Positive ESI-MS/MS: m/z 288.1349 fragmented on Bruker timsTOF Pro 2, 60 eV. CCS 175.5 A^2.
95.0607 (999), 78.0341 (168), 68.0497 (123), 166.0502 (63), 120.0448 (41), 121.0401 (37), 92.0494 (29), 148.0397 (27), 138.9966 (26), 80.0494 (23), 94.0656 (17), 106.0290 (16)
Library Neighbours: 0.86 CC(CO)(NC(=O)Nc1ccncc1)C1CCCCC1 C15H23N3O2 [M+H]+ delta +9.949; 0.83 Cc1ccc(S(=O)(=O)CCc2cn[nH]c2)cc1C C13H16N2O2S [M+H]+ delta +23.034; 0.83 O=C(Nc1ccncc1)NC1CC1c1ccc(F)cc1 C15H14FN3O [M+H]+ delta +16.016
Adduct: [M+H]+
Formula: C15H17N3O3
Fragments: 166.0502 C8H8NO3+, 121.0401 C6H5N2O+, 120.0448 C7H6NO+, 95.0607 C5H7N2+, 78.0341 C5H4N+
Smiles: CCOC(=O)c1c(C)[nH]c(C(=O)Nc2cccnc2)c1C
